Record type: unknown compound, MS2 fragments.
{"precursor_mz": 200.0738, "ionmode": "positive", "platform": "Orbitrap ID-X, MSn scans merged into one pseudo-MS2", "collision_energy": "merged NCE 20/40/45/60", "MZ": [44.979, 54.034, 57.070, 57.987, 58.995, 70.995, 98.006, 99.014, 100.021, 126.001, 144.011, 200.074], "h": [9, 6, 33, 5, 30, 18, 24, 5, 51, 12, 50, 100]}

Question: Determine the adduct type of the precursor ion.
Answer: [M+H]+
Question: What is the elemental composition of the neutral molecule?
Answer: C9H13NO2S
Question: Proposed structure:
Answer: CC(C)(C)Cc1ncc(C(=O)O)s1
